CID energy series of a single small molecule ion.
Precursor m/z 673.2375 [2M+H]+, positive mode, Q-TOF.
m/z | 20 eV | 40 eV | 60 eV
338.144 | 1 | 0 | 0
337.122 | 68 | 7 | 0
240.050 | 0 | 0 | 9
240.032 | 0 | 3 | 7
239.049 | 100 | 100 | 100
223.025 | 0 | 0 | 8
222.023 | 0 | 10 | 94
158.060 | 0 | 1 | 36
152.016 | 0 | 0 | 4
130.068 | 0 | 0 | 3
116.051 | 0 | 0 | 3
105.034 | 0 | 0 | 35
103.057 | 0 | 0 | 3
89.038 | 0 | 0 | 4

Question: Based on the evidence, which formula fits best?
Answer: C16H20N2O4S
Question: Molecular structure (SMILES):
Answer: Cc1nc(S(=O)(=O)NC2(C)CCOCC2)c(-c2ccccc2)o1
Question: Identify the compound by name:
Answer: 2-methyl-N-(4-methyloxan-4-yl)-5-phenyl-1,3-oxazole-4-sulfonamide
